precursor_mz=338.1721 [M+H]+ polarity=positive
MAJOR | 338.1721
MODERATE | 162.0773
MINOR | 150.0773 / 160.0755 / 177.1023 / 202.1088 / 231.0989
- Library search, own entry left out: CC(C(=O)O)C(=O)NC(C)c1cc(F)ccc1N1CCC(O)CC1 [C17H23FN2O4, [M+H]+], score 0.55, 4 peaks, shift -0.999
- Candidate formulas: C17H19N7O (-0.8 ppm), C19H22F3NO (-1.6 ppm), C16H29ClFNOS (+1.7 ppm), C14H25F2N3O2S (+3.8 ppm), C16H23F4NO2 (-4.9 ppm); 18 CHNOPSFCl formulas within 5 ppm
- Neutral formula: C17H19N7O
- State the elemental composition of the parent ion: C17H20N7O+
- Fragment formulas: 162.0773 C7H8N5+
- Predicted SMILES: Cc1nnc2ccc(N3CC(Cn4nc5c(cc4=O)CCC5)C3)nn12
- Which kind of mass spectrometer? Orbitrap ID-X
- CE: NCE 20%
